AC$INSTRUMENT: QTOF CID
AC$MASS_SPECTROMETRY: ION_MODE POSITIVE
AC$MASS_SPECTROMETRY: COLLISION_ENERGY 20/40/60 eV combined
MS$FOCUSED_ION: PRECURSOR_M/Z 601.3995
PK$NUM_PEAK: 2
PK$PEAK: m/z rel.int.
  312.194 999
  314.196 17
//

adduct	[2M+Na]+
neutral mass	289.2042
formula	C18H27NO2
precursor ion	C36H54N2NaO4+
rdbe	6
